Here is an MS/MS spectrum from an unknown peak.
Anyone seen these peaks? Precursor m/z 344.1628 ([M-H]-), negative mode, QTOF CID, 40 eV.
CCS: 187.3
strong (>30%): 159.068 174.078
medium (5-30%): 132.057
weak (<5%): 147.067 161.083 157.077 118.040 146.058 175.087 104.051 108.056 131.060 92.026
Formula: C19H19N7
Smiles: c1cn(Cc2ccc(CNc3ccc4nnc(C5CC5)n4n3)cc2)cn1
